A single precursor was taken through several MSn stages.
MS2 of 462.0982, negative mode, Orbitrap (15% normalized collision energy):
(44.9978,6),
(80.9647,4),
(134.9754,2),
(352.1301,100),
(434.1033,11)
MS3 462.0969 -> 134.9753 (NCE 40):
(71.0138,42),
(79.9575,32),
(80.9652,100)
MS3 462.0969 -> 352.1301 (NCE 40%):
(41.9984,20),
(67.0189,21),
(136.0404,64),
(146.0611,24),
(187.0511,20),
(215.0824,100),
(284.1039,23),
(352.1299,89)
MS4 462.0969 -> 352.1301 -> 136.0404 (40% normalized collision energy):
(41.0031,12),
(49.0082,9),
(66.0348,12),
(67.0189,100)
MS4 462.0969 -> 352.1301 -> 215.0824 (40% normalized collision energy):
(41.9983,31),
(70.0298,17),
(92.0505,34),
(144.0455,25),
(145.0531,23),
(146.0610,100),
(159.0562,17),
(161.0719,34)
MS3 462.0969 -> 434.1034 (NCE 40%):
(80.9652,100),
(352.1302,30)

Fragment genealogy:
C20H20N3O8S- -(CH2O4S)-> C19H18N3O4- -(C12H12N2O2)-> C7H6NO2-
C20H20N3O8S- -(CH2O4S)-> C19H18N3O4- -(C7H7NO2)-> C12H11N2O2-
C20H20N3O8S- -(CO)-> C19H20N3O7S-
Adduct	[M+HCOO]-
Formula	C19H19N3O6S
Smiles	O=C(c1cccc(N2C(=O)CCS2(=O)=O)c1)N1CCN(C(=O)c2ccco2)CC1
